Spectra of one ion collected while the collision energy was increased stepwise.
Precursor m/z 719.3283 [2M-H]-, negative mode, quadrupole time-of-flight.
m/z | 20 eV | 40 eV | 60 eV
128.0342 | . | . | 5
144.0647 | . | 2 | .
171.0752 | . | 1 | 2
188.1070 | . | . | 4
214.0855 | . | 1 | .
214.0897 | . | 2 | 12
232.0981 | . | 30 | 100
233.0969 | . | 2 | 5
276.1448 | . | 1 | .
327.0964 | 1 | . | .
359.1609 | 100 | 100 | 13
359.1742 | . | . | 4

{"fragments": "359.1609 C19H23N2O5-", "formula": "C19H24N2O5", "smiles": "O=C(O)CC1CN(C(=O)C2CC(=O)N(CCc3ccccc3)C2)CCO1", "name": "2-{4-[5-oxo-1-(2-phenylethyl)pyrrolidine-3-carbonyl]morpholin-2-yl}acetic acid"}
